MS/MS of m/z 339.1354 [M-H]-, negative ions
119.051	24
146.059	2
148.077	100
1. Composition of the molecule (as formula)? C19H20N2O4
2. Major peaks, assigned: 148.077 C9H10NO-, 119.051 C8H7O-
3. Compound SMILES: O=C(NCc1ccc2c(c1)OCCO2)N1CCc2ccc(O)cc2C1
4. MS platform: Bruker timsTOF Pro 2
5. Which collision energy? 40 eV
6. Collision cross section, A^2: 173.6
